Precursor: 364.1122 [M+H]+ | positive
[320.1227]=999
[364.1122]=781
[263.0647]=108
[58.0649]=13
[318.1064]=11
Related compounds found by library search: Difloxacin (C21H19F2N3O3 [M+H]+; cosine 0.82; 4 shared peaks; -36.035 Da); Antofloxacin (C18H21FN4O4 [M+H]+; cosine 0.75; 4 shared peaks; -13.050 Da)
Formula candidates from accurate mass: C17H18FN3O3S (-1.0 ppm), C14H16F3N3O5 (+2.0 ppm), C20H17N3O2S (+2.1 ppm), C19H22ClNO2S (-2.9 ppm); 53 CHNOPSFCl formulas within 5 ppm
Composition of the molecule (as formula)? C17H18FN3O3S
Substructures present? carboxylic acid; tertiary amine; aniline nitrogen; thioether; benzene ring; pyridine; piperazine
SMILES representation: c1(N2CCN(C)CC2)c(F)cc2c(=O)c(C(=O)O)cn3c2c1SCC3
Compound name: Rufloxacin
Instrument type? Orbitrap ID-X
Energy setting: NCE 20%
